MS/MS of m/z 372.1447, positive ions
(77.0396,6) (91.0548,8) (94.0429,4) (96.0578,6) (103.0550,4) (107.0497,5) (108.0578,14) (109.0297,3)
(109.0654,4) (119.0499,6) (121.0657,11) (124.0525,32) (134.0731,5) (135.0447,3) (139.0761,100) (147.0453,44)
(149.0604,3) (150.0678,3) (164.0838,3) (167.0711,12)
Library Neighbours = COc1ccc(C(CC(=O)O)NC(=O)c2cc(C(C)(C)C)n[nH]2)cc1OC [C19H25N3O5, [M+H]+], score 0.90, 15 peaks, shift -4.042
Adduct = [M+H]+
Neutral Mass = 371.1369
Formula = C20H21NO6
Fragments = 167.0711 C9H11O3+; 147.0453 C9H7O2+; 139.0761 C8H11O2+; 124.0525 C7H8O2+; 121.0657 C8H9O+; 108.0578 C7H8O+; 91.0548 C7H7+; 77.0396 C6H5+
Smiles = COc1ccc(C(CC(=O)O)NC(=O)c2ccc3c(c2)CCO3)cc1OC
Instrument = Bruker timsTOF Pro 2
Collision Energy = 60 eV
Ccs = 193.2
